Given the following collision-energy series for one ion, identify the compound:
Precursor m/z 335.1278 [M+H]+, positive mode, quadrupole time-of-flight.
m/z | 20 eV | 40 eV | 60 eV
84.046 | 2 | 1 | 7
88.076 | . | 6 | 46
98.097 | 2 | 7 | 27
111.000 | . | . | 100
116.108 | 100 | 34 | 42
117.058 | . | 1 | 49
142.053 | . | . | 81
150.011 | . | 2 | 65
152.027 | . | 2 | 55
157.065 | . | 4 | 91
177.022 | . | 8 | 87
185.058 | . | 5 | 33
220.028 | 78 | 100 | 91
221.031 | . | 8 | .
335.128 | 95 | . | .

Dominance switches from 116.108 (C6H14NO+) to 111.000 (C6H4Cl+) across the collision energy range.
Question: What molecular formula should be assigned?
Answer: C16H19ClN4O2
Question: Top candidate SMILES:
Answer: CC1COCCCN1C(=O)Nc1ccn(-c2ccccc2Cl)n1
